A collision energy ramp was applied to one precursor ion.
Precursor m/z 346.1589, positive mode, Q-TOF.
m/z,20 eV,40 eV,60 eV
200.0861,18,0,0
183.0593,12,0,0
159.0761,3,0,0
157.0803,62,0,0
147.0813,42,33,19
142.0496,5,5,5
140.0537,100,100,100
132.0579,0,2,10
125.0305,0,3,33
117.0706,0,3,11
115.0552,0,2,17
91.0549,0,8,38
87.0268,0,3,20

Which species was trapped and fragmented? [M+H]+. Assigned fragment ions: 200.0861 C8H14N3OS+; 183.0593 C8H11N2OS+; 157.0803 C7H13N2S+; 147.0813 C10H11O+; 140.0537 C7H10NS+; 125.0305 C6H7NS+; 117.0706 C9H9+; 115.0552 C9H7+. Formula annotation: C18H23N3O2S. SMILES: CCc1cnc(C(C)NC(=O)NC2CCc3c(OC)cccc32)s1.
